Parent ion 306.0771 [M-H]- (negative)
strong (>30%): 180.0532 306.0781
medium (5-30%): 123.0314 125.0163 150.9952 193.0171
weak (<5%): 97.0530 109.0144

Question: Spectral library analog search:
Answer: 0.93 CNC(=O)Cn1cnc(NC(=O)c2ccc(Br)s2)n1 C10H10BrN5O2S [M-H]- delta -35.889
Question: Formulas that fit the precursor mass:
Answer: C11H13N7O2S (-2.5 ppm), C13H14ClN5O2 (+2.5 ppm), C8H19FNO8P (+3.7 ppm), C8H15Cl2N9 (+5.3 ppm), C10H14FN3O7 (+9.1 ppm); 55 CHNOPSFCl formulas within 10 ppm
Question: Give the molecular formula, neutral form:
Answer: C13H14ClN5O2
Question: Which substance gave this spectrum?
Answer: 2-{3-[2-(4-chlorophenyl)acetamido]-1H-1,2,4-triazol-1-yl}-N-methylacetamide
Question: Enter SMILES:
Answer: c1(NC(=O)Cc2ccc(Cl)cc2)ncn(CC(=O)NC)n1
Question: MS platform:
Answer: Bruker timsTOF Pro 2
Question: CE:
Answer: 20 eV
Question: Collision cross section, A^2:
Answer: 173.4
